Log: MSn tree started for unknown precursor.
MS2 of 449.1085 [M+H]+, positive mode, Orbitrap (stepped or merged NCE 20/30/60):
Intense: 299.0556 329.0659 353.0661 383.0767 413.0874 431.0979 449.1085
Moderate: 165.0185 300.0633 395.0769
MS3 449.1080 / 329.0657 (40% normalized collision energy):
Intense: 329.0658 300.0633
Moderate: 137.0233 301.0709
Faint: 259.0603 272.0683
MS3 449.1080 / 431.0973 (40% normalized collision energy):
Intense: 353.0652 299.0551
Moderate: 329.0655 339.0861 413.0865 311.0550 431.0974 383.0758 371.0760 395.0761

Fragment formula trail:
C21H21O11+, minus C4H8O4 gives C17H13O7+
C21H21O11+, minus H2O gives C21H19O10+
- Give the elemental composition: C21H20O11
- Structural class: Phenylpropanoids and polyketides > Flavonoids > Flavonoid glycosides
- Structure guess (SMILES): c1cc(-c2cc(=O)c3c(O)cc(O)c(C4OC(CO)C(O)C(O)C4O)c3o2)cc(O)c1O
- Name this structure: Orientin
- Producer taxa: Passiflora incarnata, Vitex polygama, among others
